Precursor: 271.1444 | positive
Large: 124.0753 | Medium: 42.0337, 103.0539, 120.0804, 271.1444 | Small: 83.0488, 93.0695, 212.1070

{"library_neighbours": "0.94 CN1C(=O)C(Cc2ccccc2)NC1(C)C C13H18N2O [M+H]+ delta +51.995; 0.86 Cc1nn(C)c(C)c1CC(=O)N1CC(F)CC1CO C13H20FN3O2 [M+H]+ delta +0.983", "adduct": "[M+H]+", "formula": "C16H18N2O2", "smiles": "c1cccc(CC2NC(c3ccc(C)o3)N(C)C2=O)c1", "instrument": "Orbitrap ID-X", "collision_energy": "NCE 15/20/60 merged"}
